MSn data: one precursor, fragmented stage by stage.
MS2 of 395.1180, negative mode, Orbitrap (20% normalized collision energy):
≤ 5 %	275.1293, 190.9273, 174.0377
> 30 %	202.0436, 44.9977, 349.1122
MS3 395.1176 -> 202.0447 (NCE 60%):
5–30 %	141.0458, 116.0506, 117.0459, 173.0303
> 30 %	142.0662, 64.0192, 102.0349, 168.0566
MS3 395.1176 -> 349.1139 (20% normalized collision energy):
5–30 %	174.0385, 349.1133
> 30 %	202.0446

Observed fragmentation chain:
C20H19N4O3S- -(C10H11NO3)-> C10H8N3S-
C20H19N4O3S- -(CH2O2)-> C19H17N4OS-
Adduct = [M+HCOO]-
Formula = C19H18N4OS
Smiles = Cc1ccc(CNC(=O)CSc2ccc(-c3ccncc3)nn2)cc1
